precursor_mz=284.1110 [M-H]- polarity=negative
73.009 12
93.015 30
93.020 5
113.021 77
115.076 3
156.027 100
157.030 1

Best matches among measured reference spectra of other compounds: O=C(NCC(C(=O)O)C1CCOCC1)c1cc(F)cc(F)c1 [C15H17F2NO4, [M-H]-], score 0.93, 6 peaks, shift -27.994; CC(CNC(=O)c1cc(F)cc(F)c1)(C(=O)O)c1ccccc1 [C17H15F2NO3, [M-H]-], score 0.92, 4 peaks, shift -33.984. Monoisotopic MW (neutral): 285.1176. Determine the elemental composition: C14H17F2NO3. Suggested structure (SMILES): CCC(CC)(CNC(=O)c1cc(F)cc(F)c1)C(=O)O. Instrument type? Bruker timsTOF Pro 2. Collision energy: 40 eV. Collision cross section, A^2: 164.4.
